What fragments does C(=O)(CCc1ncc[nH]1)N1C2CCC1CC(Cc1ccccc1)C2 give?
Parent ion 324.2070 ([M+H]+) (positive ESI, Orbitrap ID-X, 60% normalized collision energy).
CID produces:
m/z          intensidade  atribuição
--------------------------------------
123.0552     1000         C6H7N2O+
81.0446      945          C4H5N2+
91.0541      248          C7H7+
95.0603      222          C5H7N2+
81.0697      126          C6H9+
117.0698     121          C9H9+
202.1594     89           C14H20N+
143.0855     88           C11H11+
129.0698     72           C10H9+
67.0541      28           C5H7+
105.0695     20           C8H9+
